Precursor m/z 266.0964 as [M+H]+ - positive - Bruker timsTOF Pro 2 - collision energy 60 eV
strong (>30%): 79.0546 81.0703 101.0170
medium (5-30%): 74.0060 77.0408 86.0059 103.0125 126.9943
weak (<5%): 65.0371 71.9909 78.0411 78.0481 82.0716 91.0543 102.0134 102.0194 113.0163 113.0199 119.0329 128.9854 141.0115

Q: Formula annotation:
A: C12H15N3O2S
Q: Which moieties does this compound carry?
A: amide, thiazole
Q: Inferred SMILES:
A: O=C(CNC(=O)C1CCC2CC21)Nc1nccs1
